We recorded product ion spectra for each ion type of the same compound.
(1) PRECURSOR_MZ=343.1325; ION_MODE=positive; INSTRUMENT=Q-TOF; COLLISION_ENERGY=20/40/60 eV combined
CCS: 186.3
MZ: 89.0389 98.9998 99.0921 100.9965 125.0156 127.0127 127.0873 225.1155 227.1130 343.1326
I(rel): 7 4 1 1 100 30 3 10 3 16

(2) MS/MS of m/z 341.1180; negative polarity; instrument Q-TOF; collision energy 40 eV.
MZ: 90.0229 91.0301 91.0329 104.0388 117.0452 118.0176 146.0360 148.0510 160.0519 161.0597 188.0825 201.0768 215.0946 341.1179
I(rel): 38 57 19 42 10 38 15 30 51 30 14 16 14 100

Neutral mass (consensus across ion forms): 342.1252 from 343.1325 as [M+H]+, 342.1253 from 341.1180 as [M-H]-
Formula: C18H19ClN4O
Fragments: from the [M-H]- precursor, 160.0519 C8H6N3O-, 148.0510 C7H6N3O-, 104.0388 C6H4N2-, 91.0301 C5H3N2-, 90.0229 C5H2N2-
Smiles: C1CCN(Cc2ccc(Cl)cc2)CCN1C(=O)c1cc(C#N)c[nH]1
